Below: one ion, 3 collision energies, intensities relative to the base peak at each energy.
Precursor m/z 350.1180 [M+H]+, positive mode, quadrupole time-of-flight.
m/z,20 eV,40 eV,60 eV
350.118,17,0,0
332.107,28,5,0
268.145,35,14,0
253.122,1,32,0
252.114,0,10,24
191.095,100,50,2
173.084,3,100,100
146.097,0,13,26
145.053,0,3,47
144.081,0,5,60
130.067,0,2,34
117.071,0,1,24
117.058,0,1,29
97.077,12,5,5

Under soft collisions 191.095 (C11H13NO2+) leads; under hard collisions 173.084 (C11H11NO+) leads.
1. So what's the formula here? C16H19N3O4S
2. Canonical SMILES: c1(C)cnn(C)c1S(=O)(=O)Nc1cc2c(cc1C(=O)O)CCCC2
